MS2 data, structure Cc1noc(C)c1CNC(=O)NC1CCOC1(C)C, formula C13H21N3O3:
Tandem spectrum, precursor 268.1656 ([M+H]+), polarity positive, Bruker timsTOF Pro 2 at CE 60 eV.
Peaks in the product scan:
+ (≤ 5 %): 96.0804 [C6H10N+] / 110.0609 [C6H8NO+] / 110.0946 [C7H12N+]
++ (5–30 %): 70.0651 [C4H8N+] / 77.0374 / 81.0703 [C6H9+] / 82.0651 [C5H8N+] / 83.0734 [C5H9N+] / 86.0970 [C5H12N+] / 98.0608 [C5H8NO+] / 98.0959 [C6H12N+] / 99.0811 [C6H11O+]
+++ (> 30 %): 68.0497 [C4H6N+] / 79.0544 [C6H7+]
